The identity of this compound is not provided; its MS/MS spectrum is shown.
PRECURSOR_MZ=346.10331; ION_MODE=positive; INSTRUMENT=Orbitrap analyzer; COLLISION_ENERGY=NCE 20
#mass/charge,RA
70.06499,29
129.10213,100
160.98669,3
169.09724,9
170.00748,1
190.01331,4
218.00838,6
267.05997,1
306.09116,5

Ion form [M+H]+; neutral M computed as 346.10331 - 1.0073 = 345.0960.
Exam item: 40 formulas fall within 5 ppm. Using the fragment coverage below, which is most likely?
C16H15N3O6 -0.1 ppm, 97%
C14H17F2N3O3S +0.5 ppm, 100%
C11H18F3N3O4S -2.8 ppm, 96%
C8H18F2N7O2PS +3.5 ppm, 100%
Fragment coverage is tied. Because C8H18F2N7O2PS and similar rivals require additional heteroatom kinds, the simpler C14H17F2N3O3S is chosen (+0.5 ppm; RDBE 7).
Subformula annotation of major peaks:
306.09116 C14H16N3O3S+, loss of F2H2
218.00838 C8H6F2NO2S+, loss of C6H12N2O
169.09724 C8H13N2O2+, loss of C6H5F2NOS
129.10213 C6H13N2O+, loss of C8H5F2NO2S
70.06499 C4H8N+, loss of C10H10F2N2O3S; pyrrolinium (proline/pyrrolidine immonium)
Likely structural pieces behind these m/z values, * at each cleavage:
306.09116 *C(*)c1sccc1C(=O)NCC(=O)N1CCCC1C(=O)NC
218.00838 *C(=O)CNC(=O)c1ccsc1C(F)F
169.09724 *CC(=O)N1CCCC1C(=O)NC
129.10213 *N1CCCC1C(=O)NC
Answer: C14H17F2N3O3S, N1(C(=O)CNC(=O)c2ccsc2C(F)F)CCCC1C(=O)NC
